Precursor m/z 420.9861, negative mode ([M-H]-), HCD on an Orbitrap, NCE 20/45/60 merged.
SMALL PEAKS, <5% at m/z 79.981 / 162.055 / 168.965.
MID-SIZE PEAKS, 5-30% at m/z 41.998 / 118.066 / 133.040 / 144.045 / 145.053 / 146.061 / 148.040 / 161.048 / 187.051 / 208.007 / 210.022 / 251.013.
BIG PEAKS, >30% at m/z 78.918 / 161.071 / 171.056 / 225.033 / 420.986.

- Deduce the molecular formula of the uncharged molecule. C17H15BrN2O4S
- Which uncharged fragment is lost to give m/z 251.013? C7H7Br
- Which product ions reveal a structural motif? 78.918 = bromide, 41.998 = cyanate
- What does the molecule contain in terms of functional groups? amide, lactam, sulfonamide, benzene ring, aryl bromide
- SMILES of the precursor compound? O=C1CCc2cc(S(=O)(=O)NC(=O)Cc3ccc(Br)cc3)ccc2N1
